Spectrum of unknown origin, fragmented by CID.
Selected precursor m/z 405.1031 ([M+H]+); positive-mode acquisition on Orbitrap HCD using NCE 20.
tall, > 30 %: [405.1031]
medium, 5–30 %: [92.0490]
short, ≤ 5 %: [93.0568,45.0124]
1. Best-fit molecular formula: C21H14ClFN6
2. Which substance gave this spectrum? Tpl2 Kinase Inhibitor
3. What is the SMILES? N#Cc1cnc2cnc(NCc3cccnc3)cc2c1Nc1ccc(F)c(Cl)c1
